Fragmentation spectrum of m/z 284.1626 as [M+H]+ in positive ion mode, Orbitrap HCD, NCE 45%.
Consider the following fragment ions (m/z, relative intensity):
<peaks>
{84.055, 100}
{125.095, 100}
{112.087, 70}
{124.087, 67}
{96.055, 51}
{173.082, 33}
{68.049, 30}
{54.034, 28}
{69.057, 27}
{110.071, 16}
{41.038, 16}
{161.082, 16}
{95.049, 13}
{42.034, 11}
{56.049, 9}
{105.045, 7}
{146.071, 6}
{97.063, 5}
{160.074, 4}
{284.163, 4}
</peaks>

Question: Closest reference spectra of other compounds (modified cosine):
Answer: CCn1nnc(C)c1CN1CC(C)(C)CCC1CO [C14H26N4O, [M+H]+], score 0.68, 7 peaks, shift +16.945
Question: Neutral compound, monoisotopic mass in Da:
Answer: 283.1545
Question: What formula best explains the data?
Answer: C14H17N7
Question: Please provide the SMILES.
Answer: CCn1nnc(C)c1CNc1cnn(-c2ccccc2)n1
